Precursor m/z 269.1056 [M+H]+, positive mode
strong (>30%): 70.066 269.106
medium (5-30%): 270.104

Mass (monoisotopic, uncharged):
268.0979
Which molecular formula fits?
C13H17ClN2O2
Interpret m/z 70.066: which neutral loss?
C9H10ClNO2
What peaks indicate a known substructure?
70.066 = pyrrolinium (proline/pyrrolidine immonium)
Structure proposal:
O=C(NCCOc1cccc(Cl)c1)C1CCCN1
MS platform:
Bruker timsTOF Pro 2
Collision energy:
20 eV
CCS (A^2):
156.5
